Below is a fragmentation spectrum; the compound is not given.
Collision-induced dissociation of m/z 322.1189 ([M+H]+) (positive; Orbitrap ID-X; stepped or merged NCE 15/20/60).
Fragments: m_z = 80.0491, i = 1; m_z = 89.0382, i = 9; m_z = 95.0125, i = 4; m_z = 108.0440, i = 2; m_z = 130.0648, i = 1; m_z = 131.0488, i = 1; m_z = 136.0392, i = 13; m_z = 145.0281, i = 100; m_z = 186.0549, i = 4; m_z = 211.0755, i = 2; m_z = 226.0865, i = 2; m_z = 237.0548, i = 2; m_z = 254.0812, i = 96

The [M+H]+ assignment implies a neutral mass of 322.1189 - 1.0073 = 321.1116 Da.
25 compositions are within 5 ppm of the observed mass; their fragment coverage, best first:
C18H15N3O3 +0.9 ppm, 100%
C10H19N5O5S +2.9 ppm, 98%
C15H16FN3O4 -2.7 ppm, 59%
The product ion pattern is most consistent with C18H15N3O3 (mass error +0.9 ppm, RDBE 13).
Subformula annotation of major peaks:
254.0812 C15H12NO3+, loss of C3H4N2
186.0549 C11H8NO2+, loss of C7H8N2O
145.0281 C9H5O2+, loss of C9H11N3O
136.0392 C7H6NO2+, loss of C11H10N2O
89.0382 C7H5+, loss of C11H11N3O3
Pieces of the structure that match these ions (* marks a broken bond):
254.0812 *C(CNC(=O)c1cc2ccccc2o1)c1ccco1
186.0549 *C(*)CNC(=O)c1cc2ccccc2o1
145.0281 *C(=O)c1cc2ccccc2o1
136.0392 *C(=O)NCC(*)c1ccco1
Match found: C18H15N3O3 / O=C(NCC(c1ccco1)n1cccn1)c1cc2ccccc2o1
